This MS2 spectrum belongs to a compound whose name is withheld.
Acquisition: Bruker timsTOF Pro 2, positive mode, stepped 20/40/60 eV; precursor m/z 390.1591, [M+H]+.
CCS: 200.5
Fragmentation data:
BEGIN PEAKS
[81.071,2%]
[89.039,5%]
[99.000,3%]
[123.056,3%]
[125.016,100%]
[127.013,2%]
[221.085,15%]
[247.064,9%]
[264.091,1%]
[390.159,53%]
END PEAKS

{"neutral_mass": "389.1506", "precursor_ion": "C20H25ClN3O3+", "fragments": "247.064 C13H12ClN2O+, 221.085 C12H14ClN2+, 125.016 C7H6Cl+, 89.039 C7H5+", "diagnostic_ions": "125.016 = chlorobenzyl", "formula": "C20H24ClN3O3", "rdbe": "10", "groups": "carboxylic acid, amide, benzene ring, pyrazole, aryl chloride", "smiles": "Cc1nn(Cc2ccccc2Cl)c(C)c1C(=O)NC1CCC(C(=O)O)CC1"}
